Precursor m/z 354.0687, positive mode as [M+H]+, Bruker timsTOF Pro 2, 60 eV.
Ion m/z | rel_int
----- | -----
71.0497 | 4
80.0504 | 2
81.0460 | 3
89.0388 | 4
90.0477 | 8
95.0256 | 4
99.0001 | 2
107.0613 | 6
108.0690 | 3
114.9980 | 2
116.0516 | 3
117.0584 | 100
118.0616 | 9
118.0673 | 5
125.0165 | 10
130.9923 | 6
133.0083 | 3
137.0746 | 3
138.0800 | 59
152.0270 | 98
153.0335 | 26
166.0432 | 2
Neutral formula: C15H16ClN3O3S. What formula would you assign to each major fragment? 152.0270 C6H6N3S+, 125.0165 C5H5N2S+, 117.0584 C8H7N+. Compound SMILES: O=S(=O)(c1cnn(C2CCOC2)c1)N1CCc2c(Cl)cccc21.
